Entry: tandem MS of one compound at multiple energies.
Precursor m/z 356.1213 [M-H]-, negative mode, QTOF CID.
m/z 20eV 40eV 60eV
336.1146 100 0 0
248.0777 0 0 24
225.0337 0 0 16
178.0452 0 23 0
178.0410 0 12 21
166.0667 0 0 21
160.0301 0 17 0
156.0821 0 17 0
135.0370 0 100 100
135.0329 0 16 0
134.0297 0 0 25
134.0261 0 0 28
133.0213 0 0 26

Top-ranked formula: C19H17F2N3O2
Annotation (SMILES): C1N(C(=O)c2cc(F)cc3[nH]cnc23)CC(c2ccccc2)C1(F)CO
